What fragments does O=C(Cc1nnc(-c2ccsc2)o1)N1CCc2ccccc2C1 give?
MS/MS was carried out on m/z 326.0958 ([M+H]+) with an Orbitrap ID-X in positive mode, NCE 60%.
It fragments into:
strong (>30%): 117.0697 [C9H9+] 142.0650 [C10H8N+] 160.0757 [C10H10NO+]
medium (5-30%): 105.0696 [C8H9+] 109.0104 110.9896 115.0540 [C9H7+] 134.0962 [C9H12N+]
